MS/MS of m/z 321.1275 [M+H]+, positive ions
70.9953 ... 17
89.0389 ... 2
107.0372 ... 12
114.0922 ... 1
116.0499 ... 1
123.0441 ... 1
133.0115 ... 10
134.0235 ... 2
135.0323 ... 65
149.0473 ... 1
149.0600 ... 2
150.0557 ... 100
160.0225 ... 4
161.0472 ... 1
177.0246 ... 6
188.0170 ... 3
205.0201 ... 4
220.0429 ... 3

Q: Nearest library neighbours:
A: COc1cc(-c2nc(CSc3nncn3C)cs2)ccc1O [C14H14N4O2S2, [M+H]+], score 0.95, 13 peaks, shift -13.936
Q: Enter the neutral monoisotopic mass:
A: 320.1195
Q: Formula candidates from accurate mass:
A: C11H23F3N2OS2 (-0.5 ppm), C16H20N2O3S (+2.4 ppm), C15H23Cl2FN2 (-6.3 ppm), C13H21F5OS (-9.7 ppm); 56 CHNOPSFCl formulas within 10 ppm
Q: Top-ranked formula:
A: C16H20N2O3S
Q: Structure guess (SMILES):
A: COc1cc(-c2nc(CN3CCOCC3C)cs2)ccc1O
Q: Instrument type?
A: Bruker timsTOF Pro 2
Q: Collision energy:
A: 60 eV
Q: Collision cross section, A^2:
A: 177.8
